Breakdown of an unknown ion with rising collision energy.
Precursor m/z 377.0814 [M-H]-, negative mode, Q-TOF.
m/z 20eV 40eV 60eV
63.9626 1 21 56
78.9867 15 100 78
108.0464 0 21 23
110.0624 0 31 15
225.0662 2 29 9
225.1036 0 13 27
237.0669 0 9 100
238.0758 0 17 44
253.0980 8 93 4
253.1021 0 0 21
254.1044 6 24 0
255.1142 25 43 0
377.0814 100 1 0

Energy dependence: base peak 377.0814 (C17H17N2O6S-) at low CE -> 237.0669 (C14H9N2O2-) at high CE.
1. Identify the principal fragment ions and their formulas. 255.1142 C15H15N2O2-; 253.0980 C15H13N2O2-; 237.0669 C14H9N2O2-; 225.1036 C14H13N2O-; 225.0662 C13H9N2O2-; 110.0624 C6H8NO-; 108.0464 C6H6NO-; 78.9867 CH3O2S-
2. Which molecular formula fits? C17H18N2O6S
3. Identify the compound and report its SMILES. Cc1oc(CNC(=O)c2ccc3c(c2)CCN3S(C)(=O)=O)cc1C(=O)O
